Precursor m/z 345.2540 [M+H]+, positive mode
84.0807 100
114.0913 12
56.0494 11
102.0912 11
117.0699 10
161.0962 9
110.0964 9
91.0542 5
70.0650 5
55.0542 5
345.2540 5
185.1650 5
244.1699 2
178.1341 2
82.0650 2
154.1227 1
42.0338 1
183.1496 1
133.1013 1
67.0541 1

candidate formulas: C14H32N8S (-1.0 ppm), C21H32N2O2 (+1.0 ppm), C11H30F2N8O2 (+2.2 ppm), C18H33FN2O3 (-2.3 ppm), C16H32F4N2O (+4.8 ppm); 8 CHNOPSFCl formulas within 5 ppm
formula: C21H32N2O2
fragments: 161.0962 C11H13O+, 117.0699 C9H9+, 114.0913 C6H12NO+, 110.0964 C7H12N+, 102.0912 C5H12NO+, 91.0542 C7H7+, 84.0807 C5H10N+, 56.0494 C3H6N+
diagnostic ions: 91.0542 = benzyl/tropylium; 84.0807 = tetrahydropyridinium (piperidine type); 70.0650 = pyrrolinium (proline/pyrrolidine immonium)
smiles: COC1CCN(C2CCN(C(=O)CCCCc3ccccc3)CC2)C1
instrument: Orbitrap ID-X
collision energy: NCE 45
